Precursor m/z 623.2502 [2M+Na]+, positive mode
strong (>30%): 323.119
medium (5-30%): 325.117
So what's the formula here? C17H20N2OS. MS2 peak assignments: 323.119 C17H20N2NaOS+. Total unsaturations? 9. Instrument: Bruker timsTOF Pro 2. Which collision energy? stepped 20/40/60 eV. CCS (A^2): 258.7.
